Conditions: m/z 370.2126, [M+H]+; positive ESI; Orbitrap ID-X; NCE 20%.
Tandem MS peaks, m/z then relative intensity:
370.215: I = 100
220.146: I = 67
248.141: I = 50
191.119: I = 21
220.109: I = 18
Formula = C21H27N3O3
Smiles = Cc1ccc(C)c(OCC(=O)N2CCC3CCC32c2nnc(C(C)C)o2)c1
